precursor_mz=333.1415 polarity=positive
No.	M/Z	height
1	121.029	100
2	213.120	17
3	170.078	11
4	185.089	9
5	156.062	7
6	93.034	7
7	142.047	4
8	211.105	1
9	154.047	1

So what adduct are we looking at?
[M+H]+
Neutral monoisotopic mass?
332.1336
Which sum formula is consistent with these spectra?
C18H18F2N2O2
Which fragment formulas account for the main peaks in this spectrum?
213.120 C11H15F2N2+, 185.089 C9H11F2N2+, 170.078 C9H10F2N+, 156.062 C8H8F2N+, 121.029 C7H5O2+
Best-matching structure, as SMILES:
O=C(c1ccccc1O)N1CCCN(c2ccc(F)c(F)c2)CC1
Name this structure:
2-[4-(3,4-difluorophenyl)-1,4-diazepane-1-carbonyl]phenol
Instrument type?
Bruker timsTOF Pro 2
CE:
40 eV
Collision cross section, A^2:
172.8
